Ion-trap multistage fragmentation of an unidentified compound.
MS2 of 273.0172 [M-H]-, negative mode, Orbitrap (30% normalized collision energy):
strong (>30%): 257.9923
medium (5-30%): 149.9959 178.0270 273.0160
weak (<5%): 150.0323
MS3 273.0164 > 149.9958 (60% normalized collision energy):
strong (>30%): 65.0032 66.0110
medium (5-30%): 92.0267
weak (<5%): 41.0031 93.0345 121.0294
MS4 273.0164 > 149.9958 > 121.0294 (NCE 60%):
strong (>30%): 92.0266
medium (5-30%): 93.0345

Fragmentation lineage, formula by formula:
C11H10ClO6- -(C4H8ClO2)-> C7H2O4-
formula: C11H11ClO6
class: Benzene and substituted derivatives / Benzoic acids and derivatives
smiles: COc1c(O)c(Cl)c2c(c1O)C(=O)OC(C)C2O
